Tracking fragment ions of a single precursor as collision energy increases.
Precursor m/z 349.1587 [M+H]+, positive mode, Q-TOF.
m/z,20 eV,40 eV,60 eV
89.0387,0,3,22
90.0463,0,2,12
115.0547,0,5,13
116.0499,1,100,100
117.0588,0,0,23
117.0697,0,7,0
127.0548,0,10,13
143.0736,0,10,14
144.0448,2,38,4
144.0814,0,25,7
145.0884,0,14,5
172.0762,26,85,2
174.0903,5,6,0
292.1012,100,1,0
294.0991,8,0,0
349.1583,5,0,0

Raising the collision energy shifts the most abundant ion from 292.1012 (C15H18NO3S+) to 116.0499 (C8H6N+).
FRAGMENTS: 292.1012 C15H18NO3S+; 172.0762 C11H10NO+; 145.0884 C10H11N+; 144.0814 C10H10N+; 144.0448 C9H6NO+; 143.0736 C10H9N+; 127.0548 C10H7+; 117.0588 C8H7N+
FORMULA: C18H24N2O3S
SMILES: C1CC1NC(=O)c1ccc(CN(C2CC2)S(=O)(=O)CC2CC2)cc1
